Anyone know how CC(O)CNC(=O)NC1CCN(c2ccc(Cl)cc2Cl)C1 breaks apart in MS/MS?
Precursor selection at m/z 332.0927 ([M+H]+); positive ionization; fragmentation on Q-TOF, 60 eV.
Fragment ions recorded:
**INTENSE** 144.961 [C6H3Cl2+] 171.972 [C7H4Cl2N+]
**MODERATE** 108.985 [C6H2Cl+] 151.019 164.027 [C9H7ClN+] 172.970 173.988 [C7H6Cl2N+] 177.035 178.043 [C10H9ClN+] 212.004 [C10H8Cl2N+] 214.019 [C10H10Cl2N+]
**FAINT** 111.000 [C6H4Cl+] 135.995 [C7H3ClN+] 144.081 [C10H10N+] 164.002 197.988 [C9H6Cl2N+]
CCS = 174.7
